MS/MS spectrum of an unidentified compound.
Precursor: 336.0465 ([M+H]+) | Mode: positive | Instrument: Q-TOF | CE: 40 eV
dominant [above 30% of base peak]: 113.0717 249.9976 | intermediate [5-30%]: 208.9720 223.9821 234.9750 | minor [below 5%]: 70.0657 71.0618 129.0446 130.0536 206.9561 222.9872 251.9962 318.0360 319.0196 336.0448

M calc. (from [M+H]+): 336.0465 - 1.0073 = 335.0392 Da
Elemental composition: C13H14BrN5O, +3.1 ppm, RDBE 9.
Annotated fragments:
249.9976 C10H9BrN3+, loss of C3H6N2O
223.9821 C8H7BrN3+, loss of C5H8N2O
208.9720 C8H6BrN2+, loss of C5H9N3O
113.0717 C5H9N2O+, loss of C8H6BrN3
71.0618 C3H7N2+, loss of C10H8BrN3O
Fragment-to-structure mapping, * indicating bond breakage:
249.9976 *CCNc1ncc(Br)c2cccnc12
223.9821 *Nc1ncc(Br)c2cccnc12
208.9720 *c1ncc(Br)c2cccnc12
113.0717 *CCN1CCNC1=O
Correct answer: O=C1NCCN1CCNc1ncc(Br)c2cccnc12 with formula C13H14BrN5O
